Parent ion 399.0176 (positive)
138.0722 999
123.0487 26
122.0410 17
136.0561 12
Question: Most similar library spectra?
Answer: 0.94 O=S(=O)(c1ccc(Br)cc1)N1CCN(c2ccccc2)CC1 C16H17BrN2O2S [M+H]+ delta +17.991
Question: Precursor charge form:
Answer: [M+H]+
Question: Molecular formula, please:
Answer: C16H16BrFN2O2S
Question: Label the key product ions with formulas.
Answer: 138.0722 C8H9FN+
Question: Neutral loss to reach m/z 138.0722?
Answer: C8H8BrNO2S
Question: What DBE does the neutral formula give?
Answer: 9
Question: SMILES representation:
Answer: O=S(=O)(c1cccc(Br)c1)N1CCN(c2ccc(F)cc2)CC1
Question: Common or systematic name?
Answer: 1-(3-bromobenzenesulfonyl)-4-(4-fluorophenyl)piperazine
Question: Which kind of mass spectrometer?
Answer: Bruker timsTOF Pro 2
Question: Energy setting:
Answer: 60 eV
Question: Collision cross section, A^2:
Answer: 180.7
